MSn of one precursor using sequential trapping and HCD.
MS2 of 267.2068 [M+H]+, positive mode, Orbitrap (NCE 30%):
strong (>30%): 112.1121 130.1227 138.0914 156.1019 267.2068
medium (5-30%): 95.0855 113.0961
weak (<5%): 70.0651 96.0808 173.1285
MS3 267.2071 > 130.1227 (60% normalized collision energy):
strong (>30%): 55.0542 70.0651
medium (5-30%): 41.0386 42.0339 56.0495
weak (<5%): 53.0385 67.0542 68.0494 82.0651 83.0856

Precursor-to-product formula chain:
C15H27N2O2+ -(C8H11NO)-> C7H16NO+
Q: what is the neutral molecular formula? C15H26N2O2
Assigned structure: C1(CNC(=O)N2CCC(O)C(C)(C)C2)=CCCCC1
